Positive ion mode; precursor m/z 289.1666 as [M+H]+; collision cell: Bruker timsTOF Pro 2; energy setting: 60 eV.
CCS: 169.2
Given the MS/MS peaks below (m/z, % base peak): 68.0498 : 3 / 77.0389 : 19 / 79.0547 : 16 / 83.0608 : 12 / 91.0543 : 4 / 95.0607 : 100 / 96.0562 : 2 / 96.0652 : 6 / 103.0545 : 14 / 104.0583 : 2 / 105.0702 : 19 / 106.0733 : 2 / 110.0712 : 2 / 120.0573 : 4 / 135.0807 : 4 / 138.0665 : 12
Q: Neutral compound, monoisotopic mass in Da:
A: 288.1586
Q: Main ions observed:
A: 138.0665 C6H8N3O+; 120.0573 C6H6N3+; 105.0702 C8H9+; 103.0545 C8H7+; 95.0607 C5H7N2+; 83.0608 C4H7N2+; 79.0547 C6H7+; 77.0389 C6H5+
Q: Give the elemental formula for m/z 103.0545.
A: C8H7+
Q: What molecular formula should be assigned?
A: C15H20N4O2
Q: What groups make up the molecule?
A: methoxy, urea, benzene ring, pyrazole
Q: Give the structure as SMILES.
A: COc1ccccc1CCNC(=O)NCc1ccnn1C
